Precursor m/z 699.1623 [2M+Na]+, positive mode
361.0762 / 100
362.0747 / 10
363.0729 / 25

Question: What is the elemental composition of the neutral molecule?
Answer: C16H19ClN2O2S
Question: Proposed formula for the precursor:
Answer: C32H38Cl2N4NaO4S2+
Question: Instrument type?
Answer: Bruker timsTOF Pro 2
Question: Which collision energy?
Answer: 20 eV
Question: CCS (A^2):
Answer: 242.3
